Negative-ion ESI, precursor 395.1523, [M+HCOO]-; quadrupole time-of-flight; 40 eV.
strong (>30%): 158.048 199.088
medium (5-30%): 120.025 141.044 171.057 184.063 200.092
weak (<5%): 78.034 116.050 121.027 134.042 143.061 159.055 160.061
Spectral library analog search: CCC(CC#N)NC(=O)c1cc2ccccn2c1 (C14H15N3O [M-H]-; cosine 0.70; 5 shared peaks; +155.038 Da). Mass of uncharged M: 350.1543. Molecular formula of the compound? C20H19FN4O. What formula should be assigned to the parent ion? C21H20FN4O3-. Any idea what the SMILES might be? N#Cc1ccc(CNC2CC(=O)N(C3CC3)C2c2cccnc2)cc1F. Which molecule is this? 4-({[(2S,3R)-1-cyclopropyl-5-oxo-2-(pyridin-3-yl)pyrrolidin-3-yl]amino}methyl)-2-fluorobenzonitrile.
